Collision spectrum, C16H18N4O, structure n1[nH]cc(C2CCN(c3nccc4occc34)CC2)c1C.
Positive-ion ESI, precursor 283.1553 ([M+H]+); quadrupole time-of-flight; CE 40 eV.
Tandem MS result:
| m/z | rel. int. |
|---|---|
| 283.1561 | 9 |
| 201.1020 | 13 |
| 199.0870 | 5 |
| 173.0713 | 25 |
| 147.0558 | 100 |
| 121.0761 | 8 |
| 119.0607 | 6 |
| 118.0289 | 9 |
